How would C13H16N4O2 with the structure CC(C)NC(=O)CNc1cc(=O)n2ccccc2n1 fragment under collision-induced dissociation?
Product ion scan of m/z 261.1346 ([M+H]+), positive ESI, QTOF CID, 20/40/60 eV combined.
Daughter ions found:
78.034	59
95.061	4	C5H7N2+
107.061	9
120.056	3
131.061	3
145.040	63	C8H5N2O+
159.056	9	C9H7N2O+
174.067	77	C9H8N3O+
176.082	2	C9H10N3O+
202.062	100	C10H8N3O2+
261.135	6	C13H17N4O2+
